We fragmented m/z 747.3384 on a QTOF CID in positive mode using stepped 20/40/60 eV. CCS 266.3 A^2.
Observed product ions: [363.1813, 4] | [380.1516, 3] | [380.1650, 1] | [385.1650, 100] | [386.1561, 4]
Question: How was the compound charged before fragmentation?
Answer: [2M+Na]+
Question: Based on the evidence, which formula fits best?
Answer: C21H22N4O2
